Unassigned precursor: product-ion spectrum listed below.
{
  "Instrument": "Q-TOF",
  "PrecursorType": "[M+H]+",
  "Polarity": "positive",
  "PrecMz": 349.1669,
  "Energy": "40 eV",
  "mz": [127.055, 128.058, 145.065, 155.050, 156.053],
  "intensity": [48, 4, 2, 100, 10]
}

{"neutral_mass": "348.1586", "precursor_ion": "C20H21N4O2+", "fragments": "155.050 C11H7O+, 127.055 C10H7+", "formula": "C20H20N4O2", "rdbe": "13", "groups": "amide; benzene ring; piperidine; pyrazole", "name": "1-(naphthalene-1-carbonyl)-N-(1H-pyrazol-4-yl)piperidine-4-carboxamide", "smiles": "O=C(Nc1cn[nH]c1)C1CCN(C(=O)c2cccc3ccccc23)CC1"}
